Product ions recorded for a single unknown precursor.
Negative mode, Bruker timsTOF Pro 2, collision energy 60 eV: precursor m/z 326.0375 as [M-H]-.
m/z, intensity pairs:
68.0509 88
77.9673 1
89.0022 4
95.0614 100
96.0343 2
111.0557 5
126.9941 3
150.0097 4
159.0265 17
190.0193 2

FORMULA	C13H14ClN3O3S
GROUPS	sulfonamide; benzene ring; pyrazole; aryl chloride
SMILES	Cc1cnn(C)c1S(=O)(=O)NC1COc2cccc(Cl)c21
